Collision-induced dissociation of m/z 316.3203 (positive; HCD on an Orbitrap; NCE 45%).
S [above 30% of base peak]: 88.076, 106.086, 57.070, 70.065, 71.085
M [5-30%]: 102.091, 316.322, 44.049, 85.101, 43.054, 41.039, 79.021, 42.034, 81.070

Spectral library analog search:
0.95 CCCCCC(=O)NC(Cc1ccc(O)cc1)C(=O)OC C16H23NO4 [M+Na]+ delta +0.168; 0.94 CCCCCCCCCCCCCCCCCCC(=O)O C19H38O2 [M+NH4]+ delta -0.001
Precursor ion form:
[M+NH4]+
Formulas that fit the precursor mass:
C19H38O2 (-2.4 ppm)
Give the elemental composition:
C19H38O2
What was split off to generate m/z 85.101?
C13H29NO2
Structural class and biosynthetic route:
Fatty acids > Fatty esters > Wax monoesters
Give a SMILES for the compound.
CCCCCCCCCCCCCCCCCC(=O)OC
Identify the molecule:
Methyl stearate
